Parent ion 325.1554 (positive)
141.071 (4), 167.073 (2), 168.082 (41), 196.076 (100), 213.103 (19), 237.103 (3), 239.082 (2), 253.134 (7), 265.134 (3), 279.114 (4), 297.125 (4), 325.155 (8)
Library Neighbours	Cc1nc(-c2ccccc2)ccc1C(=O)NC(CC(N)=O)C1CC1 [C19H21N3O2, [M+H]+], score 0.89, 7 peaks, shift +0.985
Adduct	[M+H]+
Neutral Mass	324.1474
Formula	C19H20N2O3
Neutral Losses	C2H4 (ethylene) to 297.125
Smiles	Cc1nc(-c2ccccc2)ccc1C(=O)NC1(CC(=O)O)CCC1
Name	2-[1-(2-methyl-6-phenylpyridine-3-amido)cyclobutyl]acetic acid
Instrument	Bruker timsTOF Pro 2
Collision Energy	40 eV
Ccs	182.9
